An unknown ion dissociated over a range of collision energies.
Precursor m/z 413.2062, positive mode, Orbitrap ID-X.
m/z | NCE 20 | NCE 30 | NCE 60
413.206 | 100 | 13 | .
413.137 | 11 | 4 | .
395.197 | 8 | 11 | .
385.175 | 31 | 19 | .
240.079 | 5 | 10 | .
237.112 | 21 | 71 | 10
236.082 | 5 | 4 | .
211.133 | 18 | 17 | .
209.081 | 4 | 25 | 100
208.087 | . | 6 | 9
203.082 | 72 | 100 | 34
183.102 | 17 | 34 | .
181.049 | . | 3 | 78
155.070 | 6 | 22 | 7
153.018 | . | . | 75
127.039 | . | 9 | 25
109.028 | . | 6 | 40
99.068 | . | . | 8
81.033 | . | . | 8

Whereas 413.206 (C23H29N2O5+) is the most intense fragment under gentle conditions, 209.081 (C11H13O4+) prevails under harsh ones.
adduct: [M+H]+
fragments: 395.197 C23H27N2O4+, 385.175 C21H25N2O5+, 237.112 C13H17O4+, 211.133 C12H19O3+, 209.081 C11H13O4+, 203.082 C11H11N2O2+, 183.102 C10H15O3+
formula: C23H28N2O5
smiles: CCOc1cc(C(=O)Nc2cccc(N3CCCC3=O)c2)cc(OCC)c1OCC
name: 3,4,5-triethoxy-N-[3-(2-oxopyrrolidin-1-yl)phenyl]benzamide
